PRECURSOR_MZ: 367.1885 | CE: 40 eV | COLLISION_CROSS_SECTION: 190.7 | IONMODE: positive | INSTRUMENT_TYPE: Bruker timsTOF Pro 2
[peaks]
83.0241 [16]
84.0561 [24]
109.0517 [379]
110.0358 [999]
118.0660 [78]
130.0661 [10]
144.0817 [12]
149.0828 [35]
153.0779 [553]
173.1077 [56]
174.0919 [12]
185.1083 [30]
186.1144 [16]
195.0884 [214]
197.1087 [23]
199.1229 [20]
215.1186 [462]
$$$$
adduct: [M+H]+
neutral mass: 366.1804
formula: C19H22N6O2
fragments: 215.1186 C13H15N2O+; 195.0884 C8H11N4O2+; 185.1083 C12H13N2+; 173.1077 C11H13N2+; 153.0779 C6H9N4O+; 149.0828 C7H9N4+; 110.0358 C4H4N3O+; 109.0517 C4H5N4+
groups: amide, benzene ring, morpholine, pyrazole
smiles: Cc1nn(-c2ccccc2)c(C)c1C1COCCN1C(=O)c1ncn(C)n1
